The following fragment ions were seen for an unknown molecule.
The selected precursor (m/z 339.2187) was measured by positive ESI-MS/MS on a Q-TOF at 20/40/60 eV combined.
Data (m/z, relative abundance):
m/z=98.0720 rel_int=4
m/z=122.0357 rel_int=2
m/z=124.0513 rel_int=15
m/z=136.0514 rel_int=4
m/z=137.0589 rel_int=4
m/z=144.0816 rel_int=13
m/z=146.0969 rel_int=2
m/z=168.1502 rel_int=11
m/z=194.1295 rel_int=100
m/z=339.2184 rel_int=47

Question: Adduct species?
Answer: [M+H]+
Question: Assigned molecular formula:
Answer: C20H26N4O
Question: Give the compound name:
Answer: 2-(6-methyl-1H-indol-3-yl)-N-[1-methyl-3-(3-methylbutyl)-1H-pyrazol-5-yl]acetamide
Question: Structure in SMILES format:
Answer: Cc1ccc2c(CC(=O)Nc3cc(CCC(C)C)nn3C)c[nH]c2c1
